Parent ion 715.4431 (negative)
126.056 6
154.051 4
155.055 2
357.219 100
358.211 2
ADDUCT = [2M-H]-
FORMULA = C21H30N2O3
SMILES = Cc1ccc(CCC2CCN(C(=O)CN3CCCC3C(=O)O)CC2)cc1
INSTRUMENT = Bruker timsTOF Pro 2
COLLISION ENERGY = 40 eV
CCS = 270.9
